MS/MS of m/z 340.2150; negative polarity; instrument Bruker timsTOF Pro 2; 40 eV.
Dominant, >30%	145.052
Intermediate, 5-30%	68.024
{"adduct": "[M-H]-", "formula": "C19H27N5O", "fragments": "145.052 C7H5N4-; 68.024 C2H2N3-", "smiles": "CCC(C)(C)C1CCC(NC(=O)c2ccnc(-n3cncn3)c2)CC1", "name": "N-[4-(2-methylbutan-2-yl)cyclohexyl]-2-(1H-1,2,4-triazol-1-yl)pyridine-4-carboxamide"}
